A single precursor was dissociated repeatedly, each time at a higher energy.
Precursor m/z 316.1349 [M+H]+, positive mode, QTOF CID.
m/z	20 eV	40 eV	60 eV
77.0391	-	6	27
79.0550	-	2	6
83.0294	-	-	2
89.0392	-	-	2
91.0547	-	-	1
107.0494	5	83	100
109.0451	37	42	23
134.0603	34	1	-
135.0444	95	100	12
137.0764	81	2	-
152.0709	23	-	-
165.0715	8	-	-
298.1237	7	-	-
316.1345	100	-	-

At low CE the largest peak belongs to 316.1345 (C18H19FNO3+); by high CE, 107.0494 (C7H7O+) is largest.
fragments	152.0709 C8H10NO2+; 137.0764 C9H10F+; 135.0444 C8H7O2+; 134.0603 C8H8NO+; 109.0451 C7H6F+; 107.0494 C7H7O+; 77.0391 C6H5+
formula	C18H18FNO3
smiles	CC(Cc1cccc(F)c1)C(=O)NCc1ccc(C(=O)O)cc1
name	4-({2-[(3-fluorophenyl)methyl]propanamido}methyl)benzoic acid
